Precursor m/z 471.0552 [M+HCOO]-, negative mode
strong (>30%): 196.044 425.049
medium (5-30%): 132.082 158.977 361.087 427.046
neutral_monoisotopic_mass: 426.0572
Formulas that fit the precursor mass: C19H20Cl2N2O3S (-0.4 ppm), C22H16Cl2F4 (+1.1 ppm), C17H11ClN8O4 (-5.1 ppm), C18H19Cl2F3O4 (-10.0 ppm); 329 CHNOPSFCl formulas within 10 ppm
Which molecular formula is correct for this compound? C19H20Cl2N2O3S
Formula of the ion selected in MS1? C20H21Cl2N2O5S-
SMILES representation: CC(Cc1c(Cl)cccc1Cl)NC(=O)N1CCS(=O)(=O)c2ccccc2C1
MS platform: Bruker timsTOF Pro 2
Collision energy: 20 eV
Collision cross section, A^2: 196.4
